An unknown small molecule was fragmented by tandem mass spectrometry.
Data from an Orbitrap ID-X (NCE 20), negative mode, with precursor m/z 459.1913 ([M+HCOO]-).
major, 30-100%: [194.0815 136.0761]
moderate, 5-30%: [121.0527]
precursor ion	C27H27N2O5-
formula	C26H26N2O3
groups	amide, methoxy, benzene ring, indole
smiles	COc1ccc(OCC(=O)N(C)C(c2ccc(C)cc2)c2c[nH]c3ccccc23)cc1
